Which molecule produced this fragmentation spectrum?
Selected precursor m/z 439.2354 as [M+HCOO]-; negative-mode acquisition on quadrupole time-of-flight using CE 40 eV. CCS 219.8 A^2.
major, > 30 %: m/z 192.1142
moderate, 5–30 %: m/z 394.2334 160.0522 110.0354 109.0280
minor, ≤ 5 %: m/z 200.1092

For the [M+HCOO]- case the neutral comes to 439.2354 - 44.9982 = 394.2372 Da.
Elemental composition C23H30N4O2 (+0.8 ppm, RDBE 11), picked from 45 formulas within 10 ppm.
Taking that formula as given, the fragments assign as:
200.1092 C13H14NO-, loss of C11H17N3O3
192.1142 C10H14N3O-, loss of C14H17NO3
160.0522 C8H6N3O-, loss of C16H25NO3
110.0354 C4H4N3O-, loss of C20H27NO3
ID: O=C(NCc1ccccc1)C1CCN(c2cncc(OCC3CCCC3)n2)CC1  FORMULA: C23H30N4O2
